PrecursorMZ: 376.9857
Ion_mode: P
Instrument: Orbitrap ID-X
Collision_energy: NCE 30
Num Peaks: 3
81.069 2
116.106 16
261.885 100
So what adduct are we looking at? [M+H]+
What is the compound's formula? C13H18Br2N2O
Putative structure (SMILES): Nc1c(Br)cc(Br)cc1CNC1CCC(O)CC1
